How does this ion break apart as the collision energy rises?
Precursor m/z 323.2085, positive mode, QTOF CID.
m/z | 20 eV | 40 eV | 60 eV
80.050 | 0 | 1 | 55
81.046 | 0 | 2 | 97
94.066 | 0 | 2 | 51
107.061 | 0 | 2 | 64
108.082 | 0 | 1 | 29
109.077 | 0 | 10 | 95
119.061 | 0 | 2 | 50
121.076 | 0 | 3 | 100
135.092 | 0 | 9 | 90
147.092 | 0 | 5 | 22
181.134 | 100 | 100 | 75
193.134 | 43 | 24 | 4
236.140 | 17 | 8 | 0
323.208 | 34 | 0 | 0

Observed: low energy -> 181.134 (C10H17N2O+) base peak; high energy -> 121.076 (C7H9N2+) base peak.
adduct: [M+H]+
formula: C16H26N4O3
smiles: O=C(NCC1CCCOC1c1ccnn1CC)NC1CCOC1
name: 1-{[(2RS,3SR)-2-(1-ethyl-1H-pyrazol-5-yl)oxan-3-yl]methyl}-3-[(3R)-oxolan-3-yl]urea
